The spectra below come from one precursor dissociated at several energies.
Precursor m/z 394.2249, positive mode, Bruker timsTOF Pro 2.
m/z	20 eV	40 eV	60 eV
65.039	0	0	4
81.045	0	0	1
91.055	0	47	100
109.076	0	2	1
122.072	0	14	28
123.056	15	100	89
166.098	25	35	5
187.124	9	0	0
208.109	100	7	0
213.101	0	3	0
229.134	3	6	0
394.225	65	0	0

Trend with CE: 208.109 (C10H14N3O2+) dominant early, 91.055 (C7H7+) dominant late.
ADDUCT: [M+H]+
FRAGMENTS: 208.109 C10H14N3O2+; 166.098 C8H12N3O+; 123.056 C6H7N2O+; 122.072 C6H8N3+; 91.055 C7H7+
FORMULA: C22H27N5O2
SMILES: Cc1nn(Cc2ccccc2)c(C)c1C1COCCN1C(=O)c1cc(C)n(C)n1
NAME: 3-(1-benzyl-3,5-dimethyl-1H-pyrazol-4-yl)-4-(1,5-dimethyl-1H-pyrazole-3-carbonyl)morpholine
